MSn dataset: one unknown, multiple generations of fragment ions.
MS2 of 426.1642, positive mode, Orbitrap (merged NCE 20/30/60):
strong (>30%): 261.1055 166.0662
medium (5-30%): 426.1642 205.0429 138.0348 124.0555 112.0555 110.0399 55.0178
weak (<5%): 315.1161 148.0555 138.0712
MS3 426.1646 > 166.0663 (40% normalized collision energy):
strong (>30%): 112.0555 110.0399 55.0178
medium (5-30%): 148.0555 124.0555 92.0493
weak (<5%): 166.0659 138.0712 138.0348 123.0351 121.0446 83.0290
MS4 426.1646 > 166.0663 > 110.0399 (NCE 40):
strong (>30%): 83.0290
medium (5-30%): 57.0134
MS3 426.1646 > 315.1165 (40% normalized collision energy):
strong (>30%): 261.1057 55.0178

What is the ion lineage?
C23H25FN3O2S+ -(C14H16N2OS)-> C9H9FNO+ -(C3H4O)-> C6H5FN+
C23H25FN3O2S+ -(C6H6FN)-> C17H19N2O2S+
Adduct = [M+H]+
Formula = C23H24FN3O2S
Smiles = c1(F)ccc(NC(=O)CCSc2nc3c(c(CC)c2C#N)C(=O)CC(C)(C)C3)cc1
